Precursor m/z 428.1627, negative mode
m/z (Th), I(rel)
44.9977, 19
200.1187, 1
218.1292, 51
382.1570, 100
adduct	[M+HCOO]-
formula	C21H22FN3O3
precursor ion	C22H23FN3O5-
smiles	c1(F)ccc2c(c1)CC(C(=O)Nc1ccccc1N1CCC(C(N)=O)CC1)O2
instrument	Orbitrap ID-X
collision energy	NCE 20%
